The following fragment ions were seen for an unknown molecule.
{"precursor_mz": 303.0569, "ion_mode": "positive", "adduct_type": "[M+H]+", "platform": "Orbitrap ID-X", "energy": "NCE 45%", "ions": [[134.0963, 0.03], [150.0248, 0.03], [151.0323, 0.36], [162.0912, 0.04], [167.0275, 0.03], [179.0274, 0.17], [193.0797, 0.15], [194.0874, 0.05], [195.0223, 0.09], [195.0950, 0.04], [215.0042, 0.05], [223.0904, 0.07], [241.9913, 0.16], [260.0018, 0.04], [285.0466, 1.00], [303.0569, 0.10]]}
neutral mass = 302.0490
precursor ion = C11H16N2O4PS+
fragments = 285.0466 C11H14N2O3PS+; 241.9913 C8H7N2O3PS+; 193.0797 C10H13N2S+; 179.0274 C8H7N2OS+; 151.0323 C7H7N2S+
formula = C11H15N2O4PS
smiles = CC(C)Cc1sc(N)nc1-c1ccc(P(=O)(O)O)o1
